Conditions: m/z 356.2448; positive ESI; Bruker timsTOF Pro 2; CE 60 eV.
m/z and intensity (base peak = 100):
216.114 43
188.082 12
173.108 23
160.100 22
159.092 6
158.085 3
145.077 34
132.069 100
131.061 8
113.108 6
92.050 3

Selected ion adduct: [M+H]+
m/z 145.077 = C9H9N2+
Loss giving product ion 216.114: C8H16N2
Give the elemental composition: C20H29N5O
From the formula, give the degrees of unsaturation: 9
Proposed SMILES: CCn1c(CCNC(=O)N2CCC(N3CCCC3)C2)nc2ccccc21
Chemical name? N-[2-(1-ethyl-1H-1,3-benzodiazol-2-yl)ethyl]-[1,3'-bipyrrolidine]-1'-carboxamide
